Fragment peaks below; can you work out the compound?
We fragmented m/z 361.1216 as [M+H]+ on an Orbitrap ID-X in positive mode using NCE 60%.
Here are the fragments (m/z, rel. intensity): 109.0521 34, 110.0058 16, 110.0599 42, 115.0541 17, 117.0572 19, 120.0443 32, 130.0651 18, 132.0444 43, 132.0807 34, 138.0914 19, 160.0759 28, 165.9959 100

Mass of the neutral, [M+H]+ basis: 361.1216 - 1.0073 = 360.1143 Da
57 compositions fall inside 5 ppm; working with C18H20N2O4S (-0.2 ppm; RDBE 10).
My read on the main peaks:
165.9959 C7H4NO2S+, loss of C11H17NO2
132.0444 C8H6NO+, loss of C10H15NO3S
120.0443 C7H6NO+, loss of C11H15NO3S
110.0599 C6H8NO+, loss of C12H13NO3S
109.0521 C6H7NO+, loss of C12H14NO3S
These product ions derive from CCOc1ccccc1NC(=O)c1ccccc1NS(=O)(=O)C1CC1, molecular formula C18H20N2O4S.
What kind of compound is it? Benzenoids > Benzene and substituted derivatives > Anilides
